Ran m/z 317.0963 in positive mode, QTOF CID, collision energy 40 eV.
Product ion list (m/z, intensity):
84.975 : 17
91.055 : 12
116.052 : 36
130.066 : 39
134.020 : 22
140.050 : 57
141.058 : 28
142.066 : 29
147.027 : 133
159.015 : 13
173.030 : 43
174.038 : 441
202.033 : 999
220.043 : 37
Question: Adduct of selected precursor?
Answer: [M+H]+
Question: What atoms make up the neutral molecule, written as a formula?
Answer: C16H16N2O3S
Question: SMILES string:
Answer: Cc1ccccc1-c1nc(C(=O)N(CC(=O)O)C2CC2)cs1
